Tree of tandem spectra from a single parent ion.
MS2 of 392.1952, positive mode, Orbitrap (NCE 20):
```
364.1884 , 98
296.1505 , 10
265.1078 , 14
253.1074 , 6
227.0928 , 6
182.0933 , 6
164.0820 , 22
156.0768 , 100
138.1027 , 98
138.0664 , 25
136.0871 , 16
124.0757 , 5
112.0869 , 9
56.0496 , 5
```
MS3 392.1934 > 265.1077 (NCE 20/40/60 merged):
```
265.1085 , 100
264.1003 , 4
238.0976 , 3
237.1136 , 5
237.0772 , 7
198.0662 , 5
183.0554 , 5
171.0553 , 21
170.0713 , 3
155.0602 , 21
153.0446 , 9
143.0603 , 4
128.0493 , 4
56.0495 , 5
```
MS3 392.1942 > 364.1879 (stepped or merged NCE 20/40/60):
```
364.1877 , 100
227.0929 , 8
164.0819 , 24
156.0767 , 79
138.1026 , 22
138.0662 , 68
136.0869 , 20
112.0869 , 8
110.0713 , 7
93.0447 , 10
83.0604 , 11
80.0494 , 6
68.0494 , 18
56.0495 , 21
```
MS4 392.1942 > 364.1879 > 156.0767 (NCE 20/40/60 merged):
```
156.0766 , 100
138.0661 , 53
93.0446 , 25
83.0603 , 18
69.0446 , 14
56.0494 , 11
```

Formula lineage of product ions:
C19H22N9O+ -(C4H9N5)-> C15H13N4O+
C19H22N9O+ -(N2)-> C19H22N7O+
Adduct: [M+H]+
Formula: C19H21N9O
Smiles: CC1=C(C(=O)Nc2cccc(-c3n[nH]c(C4CC4)n3)c2)C(C)n2nnnc2N1C
